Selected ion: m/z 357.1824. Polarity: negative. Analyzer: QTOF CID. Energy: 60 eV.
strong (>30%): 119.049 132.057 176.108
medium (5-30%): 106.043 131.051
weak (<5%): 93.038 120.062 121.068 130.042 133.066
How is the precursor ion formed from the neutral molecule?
[M-H]-
Which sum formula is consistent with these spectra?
C20H26N2O4
Enter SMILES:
COCC(NC(=O)N1CCC(c2ccc(O)cc2)CC1)c1ccc(C)o1
Library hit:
4-(4-hydroxyphenyl)-N-[2-methoxy-1-(5-methylfuran-2-yl)ethyl]piperidine-1-carboxamide
